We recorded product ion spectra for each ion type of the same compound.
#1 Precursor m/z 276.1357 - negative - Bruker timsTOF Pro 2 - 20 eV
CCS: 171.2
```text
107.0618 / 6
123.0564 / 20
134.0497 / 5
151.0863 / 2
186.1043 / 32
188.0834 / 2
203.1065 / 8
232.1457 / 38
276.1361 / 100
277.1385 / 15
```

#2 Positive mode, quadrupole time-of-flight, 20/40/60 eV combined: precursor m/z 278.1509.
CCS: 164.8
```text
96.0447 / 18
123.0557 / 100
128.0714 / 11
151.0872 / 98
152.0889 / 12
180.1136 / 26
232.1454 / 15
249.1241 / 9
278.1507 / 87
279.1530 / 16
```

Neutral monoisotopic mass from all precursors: 277.1430 from 276.1357 as [M-H]-, 277.1436 from 278.1509 as [M+H]+.
{"formula": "C14H19N3O3", "fragments": "from the [M+H]+ precursor, 232.1454 C13H18N3O+, 180.1136 C9H14N3O+, 151.0872 C8H11N2O+, 123.0557 C6H7N2O+, 96.0447 C5H6NO+", "smiles": "CCOc1ncnc2c1CN(C(C(=O)O)C1CC1)CC2"}
